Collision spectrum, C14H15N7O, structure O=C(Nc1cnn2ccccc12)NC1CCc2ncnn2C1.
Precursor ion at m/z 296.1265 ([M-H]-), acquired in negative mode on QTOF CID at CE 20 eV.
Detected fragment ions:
132.056[100] C7H6N3-
296.126[57] C14H14N7O-
163.063[43] C7H7N4O-
137.083[32] C6H9N4-
105.046[4] C6H5N2-
